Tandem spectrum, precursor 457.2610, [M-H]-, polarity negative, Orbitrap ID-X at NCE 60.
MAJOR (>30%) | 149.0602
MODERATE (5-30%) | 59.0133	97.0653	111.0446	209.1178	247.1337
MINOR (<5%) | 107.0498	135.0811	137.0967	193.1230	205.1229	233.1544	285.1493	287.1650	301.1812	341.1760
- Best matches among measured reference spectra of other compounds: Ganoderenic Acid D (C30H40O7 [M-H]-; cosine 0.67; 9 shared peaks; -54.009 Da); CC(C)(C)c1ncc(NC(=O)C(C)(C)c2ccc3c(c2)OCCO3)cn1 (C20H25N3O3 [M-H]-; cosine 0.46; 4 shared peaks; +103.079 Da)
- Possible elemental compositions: C20H35F5N4O2 (+0.6 ppm), C25H35FN4O3 (-2.3 ppm), C27H38O6 (+3.1 ppm); 54 CHNOPSFCl formulas within 5 ppm
- What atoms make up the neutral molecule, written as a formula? C27H38O6
- Class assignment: Prenol lipids
- SMILES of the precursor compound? C1(C(C)CCC(=O)O)CC(=O)C2(C)C3=C(C(=O)CC12C)C1(C)CCC(=O)C(C)(C)C1CC3O
- Identify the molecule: lucidenic acid A
